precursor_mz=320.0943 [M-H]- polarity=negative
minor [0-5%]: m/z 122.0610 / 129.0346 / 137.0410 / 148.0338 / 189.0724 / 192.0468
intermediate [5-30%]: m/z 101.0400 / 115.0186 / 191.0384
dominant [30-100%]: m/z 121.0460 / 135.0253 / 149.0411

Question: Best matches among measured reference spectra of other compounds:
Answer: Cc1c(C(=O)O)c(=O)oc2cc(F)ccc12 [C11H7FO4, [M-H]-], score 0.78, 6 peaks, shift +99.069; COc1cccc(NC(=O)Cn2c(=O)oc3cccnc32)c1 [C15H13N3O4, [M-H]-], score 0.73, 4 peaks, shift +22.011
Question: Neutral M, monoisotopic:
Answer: 321.1013
Question: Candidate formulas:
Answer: C16H16FNO5 (+1.0 ppm), C14H21F2NOS2 (-5.3 ppm), C14H24ClNOS2 (+8.7 ppm); 58 CHNOPSFCl formulas within 10 ppm
Question: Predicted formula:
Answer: C16H16FNO5
Question: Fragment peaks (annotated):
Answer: 135.0253 C8H4FO-; 129.0346 C9H5O-; 121.0460 C8H6F-; 115.0186 C8H3O-; 101.0400 C8H5-
Question: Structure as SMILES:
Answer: O=C(O)CN(C(=O)c1cc2cc(F)ccc2o1)C1CCOCC1
Question: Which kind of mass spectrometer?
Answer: Bruker timsTOF Pro 2
Question: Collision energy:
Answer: 40 eV
Question: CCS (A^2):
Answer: 178.0
